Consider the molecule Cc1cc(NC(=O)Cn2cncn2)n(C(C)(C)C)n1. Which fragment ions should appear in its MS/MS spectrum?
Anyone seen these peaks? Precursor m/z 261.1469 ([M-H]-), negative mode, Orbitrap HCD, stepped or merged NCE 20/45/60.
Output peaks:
{68.0252; 0.19 / 82.0410; 0.08 / 96.0566; 0.08 / 108.0204; 0.08 / 122.0360; 0.29 / 205.0847; 0.09 / 261.1479; 1.00}
